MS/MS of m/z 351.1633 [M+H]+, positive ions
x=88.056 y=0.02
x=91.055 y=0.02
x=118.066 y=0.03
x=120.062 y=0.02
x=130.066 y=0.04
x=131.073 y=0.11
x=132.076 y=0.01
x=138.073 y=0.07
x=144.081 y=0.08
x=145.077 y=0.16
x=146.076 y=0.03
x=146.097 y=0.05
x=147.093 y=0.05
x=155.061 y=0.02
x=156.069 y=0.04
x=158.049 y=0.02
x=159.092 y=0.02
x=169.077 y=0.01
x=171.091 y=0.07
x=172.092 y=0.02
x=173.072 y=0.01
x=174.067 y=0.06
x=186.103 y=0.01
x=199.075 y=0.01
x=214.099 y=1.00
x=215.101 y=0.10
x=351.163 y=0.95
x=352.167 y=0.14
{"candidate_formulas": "C17H20F2N4O2 (+1.7 ppm), C14H24ClF5N2 (+3.4 ppm), C23H18N4 (+8.2 ppm), C17H25F3O2S (+9.4 ppm), C15H28ClN2O3P (+9.8 ppm); 62 CHNOPSFCl formulas within 10 ppm", "formula": "C17H20F2N4O2", "smiles": "Cc1ccc(-n2nc(NC(=O)N3CCOCC(F)(F)C3)cc2C)cc1", "name": "6,6-difluoro-N-[5-methyl-1-(4-methylphenyl)-1H-pyrazol-3-yl]-1,4-oxazepane-4-carboxamide", "instrument": "Bruker timsTOF Pro 2", "collision_energy": "stepped 20/40/60 eV", "ccs": "184.1"}
